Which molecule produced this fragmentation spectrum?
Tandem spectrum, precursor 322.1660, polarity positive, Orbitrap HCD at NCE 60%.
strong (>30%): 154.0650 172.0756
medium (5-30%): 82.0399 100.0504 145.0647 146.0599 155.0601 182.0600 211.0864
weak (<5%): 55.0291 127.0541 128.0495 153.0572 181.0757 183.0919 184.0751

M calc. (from [M+H]+): 322.1660 - 1.0073 = 321.1587 Da
Candidates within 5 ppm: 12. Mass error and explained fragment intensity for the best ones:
C18H19N5O -0.7 ppm, 100%
C10H21ClFN9 -1.6 ppm, 74%
C15H20FN5O2 -4.3 ppm, 91%
With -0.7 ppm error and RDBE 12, C18H19N5O fits the fragments better than the alternatives.
Diagnostic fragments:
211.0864 C13H11N2O+, loss of C5H9N3
182.0600 C12H8NO+, loss of C6H12N4
154.0650 C11H8N+, loss of C7H12N4O
82.0399 C3H4N3+, loss of C15H16N2O
Solution: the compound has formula C18H19N5O and SMILES n1(C(C)C)ncnc1CNC(=O)c1cncc(-c2ccccc2)c1.
